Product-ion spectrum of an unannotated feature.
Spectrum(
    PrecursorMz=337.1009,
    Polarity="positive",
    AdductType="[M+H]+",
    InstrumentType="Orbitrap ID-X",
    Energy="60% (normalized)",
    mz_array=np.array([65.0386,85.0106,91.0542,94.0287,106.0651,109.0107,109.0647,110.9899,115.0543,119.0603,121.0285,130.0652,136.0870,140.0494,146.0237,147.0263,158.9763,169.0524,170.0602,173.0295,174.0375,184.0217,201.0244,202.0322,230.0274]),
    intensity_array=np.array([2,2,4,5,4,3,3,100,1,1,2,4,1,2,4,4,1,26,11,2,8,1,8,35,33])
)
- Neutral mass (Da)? 336.0932
- Looking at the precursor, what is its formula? C19H17N2O2S+
- What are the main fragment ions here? 230.0274 C12H8NO2S+; 202.0322 C11H8NOS+; 201.0244 C11H7NOS+; 174.0375 C10H8NS+; 110.9899 C5H3OS+
- Fragment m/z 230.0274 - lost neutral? C7H9N
- What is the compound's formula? C19H16N2O2S
- What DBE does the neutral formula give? 13
- Substructure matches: amide, benzene ring, thiophene
- Best-matching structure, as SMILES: Cc1cccc(NC(=O)c2cccc(NC(=O)c3cccs3)c2)c1
